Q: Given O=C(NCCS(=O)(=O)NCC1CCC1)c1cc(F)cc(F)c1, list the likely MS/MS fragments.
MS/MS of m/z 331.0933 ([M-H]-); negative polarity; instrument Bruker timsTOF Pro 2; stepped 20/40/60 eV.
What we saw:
148.044 = 999, 331.093 = 559, 64.971 = 126, 63.963 = 114, 162.060 = 57, 102.002 = 37, 182.042 = 24, 174.060 = 22
Collision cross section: 171.9
